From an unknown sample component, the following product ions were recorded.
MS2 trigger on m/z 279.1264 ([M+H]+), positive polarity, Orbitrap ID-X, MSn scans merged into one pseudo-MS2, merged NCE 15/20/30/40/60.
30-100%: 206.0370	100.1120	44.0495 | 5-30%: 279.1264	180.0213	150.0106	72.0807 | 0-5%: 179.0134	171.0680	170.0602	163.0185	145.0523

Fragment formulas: 206.0370 C11H9ClNO+, 180.0213 C9H7ClNO+, 100.1120 C6H14N+, 72.0807 C4H10N+, 44.0495 C2H6N+
So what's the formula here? C15H19ClN2O
Which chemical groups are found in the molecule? tertiary amine; benzene ring; pyridine; aryl chloride
Top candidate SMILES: CCN(CC)CCOc1ccc(Cl)c2cccnc12
State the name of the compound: 2-((5-Chloroquinolin-8-yl)oxy)-N,N-diethylethan-1-amine
